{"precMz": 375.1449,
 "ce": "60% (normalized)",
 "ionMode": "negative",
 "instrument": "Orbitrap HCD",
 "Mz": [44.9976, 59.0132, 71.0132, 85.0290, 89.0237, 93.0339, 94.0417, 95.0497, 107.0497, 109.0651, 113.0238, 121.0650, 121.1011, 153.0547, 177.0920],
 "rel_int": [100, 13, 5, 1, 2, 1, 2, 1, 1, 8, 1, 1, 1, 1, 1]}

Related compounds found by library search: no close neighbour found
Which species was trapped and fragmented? [M-H]-
Which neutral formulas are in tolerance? C20H24O7 (-0.1 ppm), C14H25F4N2O3P (-4.6 ppm), C17H24N6S2 (+4.8 ppm); 53 CHNOPSFCl formulas within 5 ppm
Molecular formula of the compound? C20H24O7
Annotate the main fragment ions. 71.0132 C3H3O2-; 59.0132 C2H3O2-; 44.9976 CHO2-
Chemotaxonomic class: Lipids and lipid-like molecules / Prenol lipids
Report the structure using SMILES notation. C(=CC1(C)OC(=O)C23CC=C(C(=O)O)CCC2(O)C1CC3)C=C(C)C(=O)O
Which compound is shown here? Demethoxydeacetoxypseudolaric acid b
